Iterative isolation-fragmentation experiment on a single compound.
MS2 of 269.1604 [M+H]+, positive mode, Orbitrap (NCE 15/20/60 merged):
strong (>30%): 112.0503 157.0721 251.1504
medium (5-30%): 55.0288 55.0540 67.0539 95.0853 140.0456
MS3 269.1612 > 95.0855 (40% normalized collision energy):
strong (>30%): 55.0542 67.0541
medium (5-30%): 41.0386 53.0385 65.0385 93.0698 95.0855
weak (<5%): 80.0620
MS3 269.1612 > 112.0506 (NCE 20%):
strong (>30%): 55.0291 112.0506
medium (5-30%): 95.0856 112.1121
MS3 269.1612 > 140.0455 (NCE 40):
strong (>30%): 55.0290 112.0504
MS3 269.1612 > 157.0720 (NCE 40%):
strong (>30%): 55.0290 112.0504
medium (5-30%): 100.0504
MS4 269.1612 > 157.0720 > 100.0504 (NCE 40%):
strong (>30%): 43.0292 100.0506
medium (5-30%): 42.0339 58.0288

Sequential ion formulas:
C12H21N4O3+ -(C5H10N4O3)-> C7H11+
C12H21N4O3+ -(C8H15NO2)-> C4H6N3O+
C12H21N4O3+ -(C7H15NO)-> C5H6N3O2+
C12H21N4O3+ -(C7H12O)-> C5H9N4O2+ -(C2H3NO)-> C3H6N3O+
Question: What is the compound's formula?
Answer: C12H20N4O3
Question: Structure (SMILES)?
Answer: Cn1cnn(CC(=O)NCC2(O)CCCCC2)c1=O
